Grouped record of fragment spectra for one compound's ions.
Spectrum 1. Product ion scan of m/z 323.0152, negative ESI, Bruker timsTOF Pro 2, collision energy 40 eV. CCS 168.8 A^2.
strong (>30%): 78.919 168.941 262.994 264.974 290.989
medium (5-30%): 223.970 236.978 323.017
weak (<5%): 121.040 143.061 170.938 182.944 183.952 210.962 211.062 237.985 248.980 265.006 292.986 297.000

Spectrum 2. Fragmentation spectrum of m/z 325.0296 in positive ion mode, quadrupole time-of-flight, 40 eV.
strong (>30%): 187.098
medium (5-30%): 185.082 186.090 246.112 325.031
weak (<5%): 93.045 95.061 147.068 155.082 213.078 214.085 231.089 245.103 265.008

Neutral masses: 324.0225 from 323.0152 as [M-H]-; 324.0223 from 325.0296 as [M+H]+.
Q: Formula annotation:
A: C12H13BrN4O2
Q: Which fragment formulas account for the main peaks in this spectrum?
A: from the [M+H]+ precursor, 246.112 C12H14N4O2+, 245.103 C12H13N4O2+, 214.085 C11H10N4O+, 187.098 C10H11N4+, 185.082 C10H9N4+
Q: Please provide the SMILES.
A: COC(=O)C1CCn2c(nnc2-c2cc(Br)c[nH]2)C1
